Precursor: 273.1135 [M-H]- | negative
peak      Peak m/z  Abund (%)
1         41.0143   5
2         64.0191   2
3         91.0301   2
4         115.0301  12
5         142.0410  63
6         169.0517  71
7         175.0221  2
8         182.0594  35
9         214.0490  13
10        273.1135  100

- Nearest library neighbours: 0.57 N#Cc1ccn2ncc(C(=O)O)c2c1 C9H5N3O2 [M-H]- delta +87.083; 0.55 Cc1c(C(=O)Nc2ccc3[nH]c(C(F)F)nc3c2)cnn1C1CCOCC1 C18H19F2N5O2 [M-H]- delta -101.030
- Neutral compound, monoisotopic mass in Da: 274.1218
- Which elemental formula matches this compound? C17H14N4
- Peak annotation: 182.0594 C10H6N4-, 169.0517 C9H5N4-, 142.0410 C8H4N3-
- Record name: Senexin A
- Structure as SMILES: c1(NCCc2ccccc2)ncnc2ccc(C#N)cc12
- Which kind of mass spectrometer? Orbitrap ID-X, MSn scans merged into one pseudo-MS2
- Which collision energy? merged NCE 20/30/40/60
